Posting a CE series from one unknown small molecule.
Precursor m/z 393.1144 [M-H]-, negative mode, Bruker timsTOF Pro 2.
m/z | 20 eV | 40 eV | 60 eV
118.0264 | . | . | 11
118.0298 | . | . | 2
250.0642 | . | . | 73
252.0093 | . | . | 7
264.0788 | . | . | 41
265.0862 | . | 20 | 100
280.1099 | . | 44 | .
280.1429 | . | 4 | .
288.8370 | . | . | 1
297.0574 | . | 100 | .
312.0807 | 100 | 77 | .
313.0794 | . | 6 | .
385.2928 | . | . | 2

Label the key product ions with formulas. 312.0807 C16H14N3O2S-, 280.1099 C16H14N3O2-, 264.0788 C15H10N3O2-
Anyone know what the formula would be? C19H18N6O2S
Translate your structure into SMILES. COc1ccc(-c2nnc(SCc3c[nH]nn3)n2-c2ccc(OC)cc2)cc1
